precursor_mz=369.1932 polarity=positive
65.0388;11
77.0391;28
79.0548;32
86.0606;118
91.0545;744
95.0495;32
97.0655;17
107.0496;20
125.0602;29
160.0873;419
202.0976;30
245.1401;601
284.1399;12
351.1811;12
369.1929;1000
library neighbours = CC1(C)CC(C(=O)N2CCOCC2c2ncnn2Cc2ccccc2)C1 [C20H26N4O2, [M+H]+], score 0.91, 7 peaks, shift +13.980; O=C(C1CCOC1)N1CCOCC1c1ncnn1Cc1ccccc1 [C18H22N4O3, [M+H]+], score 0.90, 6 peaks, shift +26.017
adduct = [M+H]+
candidate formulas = C15H27F3N4OS (+0.4 ppm), C20H24N4O3 (+2.9 ppm), C16H28F3N2O2P (+5.1 ppm); 56 CHNOPSFCl formulas within 10 ppm
formula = C20H24N4O3
precursor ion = C20H25N4O3+
fragments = 245.1401 C13H17N4O+, 160.0873 C9H10N3+, 91.0545 C7H7+, 86.0606 C4H8NO+, 79.0548 C6H7+
diagnostic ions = 91.0545 = benzyl/tropylium, 77.0391 = phenyl
smiles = O=C(C1CC12CCOC2)N1CCOCC1c1ncnn1Cc1ccccc1
instrument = Bruker timsTOF Pro 2
collision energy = stepped 20/40/60 eV
ccs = 186.5
